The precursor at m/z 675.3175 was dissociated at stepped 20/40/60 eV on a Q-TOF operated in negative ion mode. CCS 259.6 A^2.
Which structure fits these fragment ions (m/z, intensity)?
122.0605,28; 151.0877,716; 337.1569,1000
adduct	[2M-H]-
neutral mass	338.1630
formula	C20H22N2O3
smiles	Cc1cc2occ(CC(=O)NCc3[nH]cc(C)c(=O)c3C)c2cc1C
